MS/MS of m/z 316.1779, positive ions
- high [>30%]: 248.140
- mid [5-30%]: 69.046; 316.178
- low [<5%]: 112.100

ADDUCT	[M+H]+
FORMULA	C16H21N5O2
GROUPS	amide; tertiary amine; pyridine; piperazine; imidazole
SMILES	CCN1CCN(C(=O)c2cc(C)nc(O)c2)CC1c1ncc[nH]1
INSTRUMENT	Bruker timsTOF Pro 2
COLLISION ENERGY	20 eV
CCS	178.4
